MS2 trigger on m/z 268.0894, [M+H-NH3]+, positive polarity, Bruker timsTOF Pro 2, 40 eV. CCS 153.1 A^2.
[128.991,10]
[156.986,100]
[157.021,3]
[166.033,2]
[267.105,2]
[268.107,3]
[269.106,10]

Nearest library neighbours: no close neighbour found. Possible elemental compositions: C12H14F2N4O2 (+0.7 ppm), C7H20N6O2S2 (-0.9 ppm), C14H18ClFN2O (-1.7 ppm), C13H23Cl2FO (-8.2 ppm); 29 CHNOPSFCl formulas within 10 ppm. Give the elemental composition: C14H18ClFN2O. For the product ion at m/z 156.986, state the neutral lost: C7H13N. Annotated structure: CC(N)C1CCCCN1C(=O)c1ccc(Cl)cc1F. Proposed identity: 1-[1-(4-chloro-2-fluorobenzoyl)piperidin-2-yl]ethan-1-amine.
